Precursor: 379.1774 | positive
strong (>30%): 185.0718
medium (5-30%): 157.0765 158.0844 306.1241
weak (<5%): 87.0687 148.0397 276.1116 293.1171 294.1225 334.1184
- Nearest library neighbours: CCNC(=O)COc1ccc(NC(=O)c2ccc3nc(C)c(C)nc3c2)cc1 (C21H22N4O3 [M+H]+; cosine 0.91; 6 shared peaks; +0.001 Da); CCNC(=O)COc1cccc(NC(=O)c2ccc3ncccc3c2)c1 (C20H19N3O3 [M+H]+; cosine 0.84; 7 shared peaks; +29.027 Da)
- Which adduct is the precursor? [M+H]+
- Exact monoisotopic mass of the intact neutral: 378.1692
- Which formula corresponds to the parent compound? C21H22N4O3
- Interpreted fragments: 306.1241 C18H16N3O2+, 185.0718 C11H9N2O+, 158.0844 C10H10N2+, 157.0765 C10H9N2+
- Rings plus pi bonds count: 13
- Annotation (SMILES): Cc1nc2ccc(C(=O)Nc3ccc(OCC(=O)N(C)C)cc3)cc2nc1C
- Any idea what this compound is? N-{4-[(dimethylcarbamoyl)methoxy]phenyl}-2,3-dimethylquinoxaline-6-carboxamide
- Instrument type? Bruker timsTOF Pro 2
- Energy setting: 40 eV
- CCS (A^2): 186.8
